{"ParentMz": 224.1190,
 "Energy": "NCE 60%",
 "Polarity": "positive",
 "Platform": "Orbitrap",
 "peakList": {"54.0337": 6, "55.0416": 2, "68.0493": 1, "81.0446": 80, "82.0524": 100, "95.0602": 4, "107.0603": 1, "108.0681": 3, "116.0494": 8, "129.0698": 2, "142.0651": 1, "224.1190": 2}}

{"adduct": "[M+H]+", "formula": "C14H13N3", "fragments": "116.0494 C8H6N+, 108.0681 C6H8N2+, 95.0602 C5H7N2+, 82.0524 C4H6N2+, 81.0446 C4H5N2+", "smiles": "N#Cc1ccc(C2CCCc3cncn32)cc1", "name": "Fadrozole"}
